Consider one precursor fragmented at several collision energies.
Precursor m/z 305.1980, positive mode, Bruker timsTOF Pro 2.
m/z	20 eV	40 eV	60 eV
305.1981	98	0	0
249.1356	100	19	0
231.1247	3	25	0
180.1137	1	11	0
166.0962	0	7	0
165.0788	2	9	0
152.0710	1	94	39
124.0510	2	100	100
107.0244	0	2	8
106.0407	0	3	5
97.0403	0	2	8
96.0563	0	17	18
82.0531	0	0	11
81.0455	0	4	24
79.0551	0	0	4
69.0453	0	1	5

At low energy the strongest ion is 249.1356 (C12H17N4O2+), but at high energy 124.0510 (C5H6N3O+) outgrows it.
1. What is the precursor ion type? [M+H]+
2. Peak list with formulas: 249.1356 C12H17N4O2+; 231.1247 C12H15N4O+; 180.1137 C9H14N3O+; 152.0710 C8H10NO2+; 124.0510 C5H6N3O+; 96.0563 C4H6N3+; 82.0531 C4H6N2+; 81.0455 C4H5N2+
3. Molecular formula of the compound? C16H24N4O2
4. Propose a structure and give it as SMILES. CCC(C)n1ncc(NC(=O)c2cc(C(C)(C)C)on2)c1C
